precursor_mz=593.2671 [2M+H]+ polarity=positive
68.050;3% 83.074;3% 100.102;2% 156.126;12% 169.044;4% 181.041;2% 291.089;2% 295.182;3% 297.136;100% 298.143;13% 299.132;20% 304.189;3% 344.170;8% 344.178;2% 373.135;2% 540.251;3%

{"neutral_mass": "296.1292", "formula": "C15H21ClN2O2", "groups": "amide, primary amine, benzene ring, pyrrolidine, aryl chloride", "smiles": "Cc1cc(Cl)ccc1OC(C)C(=O)N1CCC(CN)C1", "instrument": "Bruker timsTOF Pro 2", "collision_energy": "stepped 20/40/60 eV", "ccs": "232.4"}
